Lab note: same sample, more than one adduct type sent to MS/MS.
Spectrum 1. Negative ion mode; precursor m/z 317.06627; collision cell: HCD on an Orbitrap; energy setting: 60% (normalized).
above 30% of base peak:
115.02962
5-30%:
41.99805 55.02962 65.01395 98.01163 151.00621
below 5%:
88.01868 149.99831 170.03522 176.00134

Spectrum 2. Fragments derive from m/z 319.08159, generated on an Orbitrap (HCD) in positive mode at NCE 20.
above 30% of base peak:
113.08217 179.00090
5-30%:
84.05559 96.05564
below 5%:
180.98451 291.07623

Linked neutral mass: 318.0735 from 317.06627 as [M-H]-, 318.0743 from 319.08159 as [M+H]+
Question: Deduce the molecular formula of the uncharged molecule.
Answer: C12H11ClN8O
Question: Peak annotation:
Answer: from the [M-H]- precursor, 65.01395 C3HN2-, 41.99805 CNO-
Question: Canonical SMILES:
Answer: Cn1cnnc1CNC(=O)c1ccc(-n2cnnn2)cc1Cl
Question: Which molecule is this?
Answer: 2-chloro-N-[(4-methyl-4H-1,2,4-triazol-3-yl)methyl]-4-(1H-1,2,3,4-tetrazol-1-yl)benzamide
